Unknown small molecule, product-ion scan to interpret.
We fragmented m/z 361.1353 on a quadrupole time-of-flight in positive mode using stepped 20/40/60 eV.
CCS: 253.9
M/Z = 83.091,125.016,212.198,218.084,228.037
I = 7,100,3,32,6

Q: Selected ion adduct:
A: [M+NH4]+
Q: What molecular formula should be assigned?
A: C16H22ClNO3S
Q: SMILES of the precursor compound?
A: CCN(Cc1cccc(Cl)c1)C(=O)C(C)(C)S(=O)(=O)C1CC1
